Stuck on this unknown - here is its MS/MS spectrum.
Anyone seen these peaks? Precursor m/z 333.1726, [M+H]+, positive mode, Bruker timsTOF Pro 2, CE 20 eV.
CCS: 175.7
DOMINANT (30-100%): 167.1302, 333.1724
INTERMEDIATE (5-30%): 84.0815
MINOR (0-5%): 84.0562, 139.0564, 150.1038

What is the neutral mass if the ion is [M+H]+? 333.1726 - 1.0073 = 332.1653 Da.
40 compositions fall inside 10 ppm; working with C17H21FN4O2 (+1.4 ppm; RDBE 9).
Fragments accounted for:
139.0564 C8H8FO+, loss of C9H14N4O
84.0815 C5H10N+, loss of C12H12FN3O2; tetrahydropyridinium (piperidine type)
Fragments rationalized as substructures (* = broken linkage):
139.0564 *Cc1cc(F)ccc1OC
84.0815 *C1CCCCN1*
Candidate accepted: COc1ccc(F)cc1CC(=O)N1CCCCC1c1n[nH]c(C)n1, C17H21FN4O2.
